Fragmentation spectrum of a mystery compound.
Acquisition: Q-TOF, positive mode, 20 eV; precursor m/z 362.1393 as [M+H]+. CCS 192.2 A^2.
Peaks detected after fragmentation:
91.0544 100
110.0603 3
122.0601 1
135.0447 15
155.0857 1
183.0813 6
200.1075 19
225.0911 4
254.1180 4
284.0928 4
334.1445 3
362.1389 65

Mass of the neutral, [M+H]+ basis: 362.1393 - 1.0073 = 361.1320 Da
83 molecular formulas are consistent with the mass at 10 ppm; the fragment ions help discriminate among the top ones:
C15H19N7O2S -0.2 ppm, 100%
C19H20FNO5 -1.5 ppm, 100%
C22H19NO4 +1.7 ppm, 100%
C12H17F2N7O4 +2.8 ppm, 100%
Parsimony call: C22H19NO4 (+1.7 ppm, RDBE 14) beats C15H19N7O2S, which covers the fragments equally but needs more heteroatom kinds.
Can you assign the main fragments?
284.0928 C16H14NO4+, loss of benzene (C6H6)
254.1180 C16H16NO2+, loss of C6H4O2
225.0911 C15H13O2+, loss of C7H7NO2
200.1075 C13H14NO+, loss of C9H6O3
183.0813 C13H11O+, loss of C9H9NO3
135.0447 C8H7O2+, loss of C14H13NO2
91.0544 C7H7+, loss of C15H13NO4; benzyl/tropylium
Structural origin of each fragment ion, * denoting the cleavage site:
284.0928 *COc1ccc(NC(=O)C2COc3ccccc3O2)cc1
254.1180 *CC(*)C(=O)Nc1ccc(OCc2ccccc2)cc1
200.1075 *Nc1ccc(OCc2ccccc2)cc1
183.0813 *c1ccc(OCc2ccccc2)cc1
Output: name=N-[4-(benzyloxy)phenyl]-2,3-dihydro-1,4-benzodioxine-2-carboxamide; formula=C22H19NO4; smiles=O=C(Nc1ccc(OCc2ccccc2)cc1)C1COc2ccccc2O1
